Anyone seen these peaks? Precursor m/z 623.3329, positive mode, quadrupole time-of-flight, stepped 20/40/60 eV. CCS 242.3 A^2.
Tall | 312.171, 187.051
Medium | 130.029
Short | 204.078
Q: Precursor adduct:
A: [2M+H]+
Q: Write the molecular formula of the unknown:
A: C18H21N3O2
Q: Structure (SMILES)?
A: Cc1noc(-c2ccccc2C(=O)NC2CC23CCCCC3)n1
